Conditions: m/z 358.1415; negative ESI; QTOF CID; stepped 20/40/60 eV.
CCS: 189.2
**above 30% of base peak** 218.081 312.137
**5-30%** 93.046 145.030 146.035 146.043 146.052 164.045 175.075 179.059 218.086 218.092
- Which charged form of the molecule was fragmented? [M+HCOO]-
- Annotate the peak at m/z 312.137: C17H18N3O3-
- What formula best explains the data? C17H19N3O3
- Resolved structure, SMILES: O=C(NC(C)c1cn[nH]c1)C1=Cc2cc(OCC)ccc2OC1
